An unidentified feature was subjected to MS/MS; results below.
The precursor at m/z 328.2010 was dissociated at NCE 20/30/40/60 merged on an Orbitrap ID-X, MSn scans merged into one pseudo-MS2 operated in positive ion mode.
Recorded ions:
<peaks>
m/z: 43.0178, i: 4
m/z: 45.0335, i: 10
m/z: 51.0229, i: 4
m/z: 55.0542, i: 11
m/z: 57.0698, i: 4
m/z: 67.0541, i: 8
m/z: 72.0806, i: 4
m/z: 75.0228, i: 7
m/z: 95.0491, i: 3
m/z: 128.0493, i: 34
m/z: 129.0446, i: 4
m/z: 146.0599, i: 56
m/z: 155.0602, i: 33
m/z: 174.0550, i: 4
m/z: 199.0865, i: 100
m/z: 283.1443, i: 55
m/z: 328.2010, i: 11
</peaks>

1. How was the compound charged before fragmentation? [M+H]+
2. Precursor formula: C19H26N3O2+
3. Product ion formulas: 283.1443 C17H19N2O2+, 199.0865 C12H11N2O+, 155.0602 C10H7N2+, 128.0493 C9H6N+, 67.0541 C5H7+, 57.0698 C4H9+, 55.0542 C4H7+, 45.0335 C2H5O+
4. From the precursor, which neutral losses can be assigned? C2H7N (dimethylamine or ethylamine) to 283.1443
5. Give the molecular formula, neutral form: C19H25N3O2
6. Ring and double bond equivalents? 9
7. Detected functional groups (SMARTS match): amide, tertiary amine, benzene ring, pyridine
8. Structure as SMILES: CN(C)CCN(C(=O)c1ccc2ccccc2n1)C1CCOCC1
